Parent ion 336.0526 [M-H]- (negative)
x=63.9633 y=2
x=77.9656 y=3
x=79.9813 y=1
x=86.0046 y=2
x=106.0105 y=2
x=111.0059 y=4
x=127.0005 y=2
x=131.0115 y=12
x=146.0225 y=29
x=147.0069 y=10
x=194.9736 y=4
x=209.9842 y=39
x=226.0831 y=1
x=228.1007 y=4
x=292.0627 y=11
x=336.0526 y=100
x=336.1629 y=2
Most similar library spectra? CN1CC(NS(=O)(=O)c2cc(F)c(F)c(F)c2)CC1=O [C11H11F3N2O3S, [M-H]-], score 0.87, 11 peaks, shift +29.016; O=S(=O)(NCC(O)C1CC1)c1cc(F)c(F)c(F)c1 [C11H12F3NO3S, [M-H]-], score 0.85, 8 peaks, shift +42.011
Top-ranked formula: C13H14F3NO4S
Note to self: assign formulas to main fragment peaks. 292.0627 C12H13F3NO2S-; 209.9842 C6H3F3NO2S-; 131.0115 C6H2F3-
Inferred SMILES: O=C(O)C1CCC(NS(=O)(=O)c2cc(F)c(F)c(F)c2)CC1
Instrument: Bruker timsTOF Pro 2
Collision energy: stepped 20/40/60 eV
CCS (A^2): 166.0
